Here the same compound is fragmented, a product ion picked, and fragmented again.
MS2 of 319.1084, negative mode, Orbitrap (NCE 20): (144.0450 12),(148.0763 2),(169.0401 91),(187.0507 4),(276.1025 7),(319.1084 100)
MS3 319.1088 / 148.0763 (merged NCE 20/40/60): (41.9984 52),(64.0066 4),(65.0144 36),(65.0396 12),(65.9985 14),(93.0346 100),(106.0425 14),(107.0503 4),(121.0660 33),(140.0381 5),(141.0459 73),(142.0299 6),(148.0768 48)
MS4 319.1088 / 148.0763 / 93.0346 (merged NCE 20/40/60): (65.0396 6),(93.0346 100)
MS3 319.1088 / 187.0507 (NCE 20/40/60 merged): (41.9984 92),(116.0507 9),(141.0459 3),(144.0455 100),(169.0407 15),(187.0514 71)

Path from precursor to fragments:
C19H15N2O3-, minus C10H5NO2 gives C9H10NO-, minus C3H5N gives C6H5O-
C19H15N2O3-, minus C9H8O gives C10H7N2O2-
What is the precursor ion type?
[M-H]-
Deduce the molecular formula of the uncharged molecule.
C19H16N2O3
Structure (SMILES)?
CC1Oc2ccccc2C1NC(=O)c1c[nH]c(=O)c2ccccc12
